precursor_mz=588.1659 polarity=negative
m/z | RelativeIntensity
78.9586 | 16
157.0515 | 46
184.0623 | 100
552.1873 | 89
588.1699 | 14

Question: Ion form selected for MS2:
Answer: [M+Cl]-
Question: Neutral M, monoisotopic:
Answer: 553.1962
Question: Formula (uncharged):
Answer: C26H23F4N9O
Question: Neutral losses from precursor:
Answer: ClH (hydrogen chloride) to 552.1873
Question: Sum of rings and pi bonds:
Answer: 18
Question: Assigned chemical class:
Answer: Organoheterocyclic compounds > Pyridines and derivatives > Pyridinecarboxylic acids and derivatives
Question: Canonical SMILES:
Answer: N#CCC1(n2cc(-c3ncnc4[nH]ccc34)cn2)CN(C2CCN(C(=O)c3ccnc(C(F)(F)F)c3F)CC2)C1
Question: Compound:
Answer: Itacitinib
Question: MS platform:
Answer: Orbitrap ID-X
Question: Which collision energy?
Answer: NCE 15/20/60 merged
